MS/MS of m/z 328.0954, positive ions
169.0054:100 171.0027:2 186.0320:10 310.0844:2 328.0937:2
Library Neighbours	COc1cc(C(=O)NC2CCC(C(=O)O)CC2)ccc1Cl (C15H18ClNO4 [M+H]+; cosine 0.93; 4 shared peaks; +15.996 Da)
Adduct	[M+H]+
Neutral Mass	327.0874
Candidate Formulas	C8H18ClN7O3S (+0.3 ppm), C15H18ClNO5 (+2.4 ppm), C6H17ClF3N7OS (+7.7 ppm), C8H14F5N3O5 (+8.4 ppm); 65 CHNOPSFCl formulas within 10 ppm
Formula	C15H18ClNO5
Groups	carboxylic acid; amide; methoxy; benzene ring; aryl chloride
Smiles	COc1ccc(C(=O)NC2(CC(=O)O)CCOCC2)c(Cl)c1
Instrument	Bruker timsTOF Pro 2
Collision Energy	20 eV
Ccs	170.2
